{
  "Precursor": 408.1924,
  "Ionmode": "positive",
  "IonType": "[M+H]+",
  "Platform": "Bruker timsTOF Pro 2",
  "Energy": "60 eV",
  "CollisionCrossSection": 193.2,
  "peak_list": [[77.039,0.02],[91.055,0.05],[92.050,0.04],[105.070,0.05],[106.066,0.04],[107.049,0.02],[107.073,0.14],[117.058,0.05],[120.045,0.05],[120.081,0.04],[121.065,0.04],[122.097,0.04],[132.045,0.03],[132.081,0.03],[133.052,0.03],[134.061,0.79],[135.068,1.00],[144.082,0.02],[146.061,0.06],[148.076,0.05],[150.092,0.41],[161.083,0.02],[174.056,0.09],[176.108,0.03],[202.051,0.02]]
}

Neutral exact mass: 407.1845. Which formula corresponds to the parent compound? C23H25N3O4. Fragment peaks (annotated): 174.056 C10H8NO2+; 150.092 C9H12NO+; 135.068 C8H9NO+; 134.061 C8H8NO+; 107.073 C7H9N+. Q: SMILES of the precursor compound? COc1ccc(C)cc1N1CC(C(=O)Nc2cccc(C(=O)NC3CC3)c2)CC1=O. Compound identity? N-[3-(cyclopropylcarbamoyl)phenyl]-1-(2-methoxy-5-methylphenyl)-5-oxopyrrolidine-3-carboxamide.
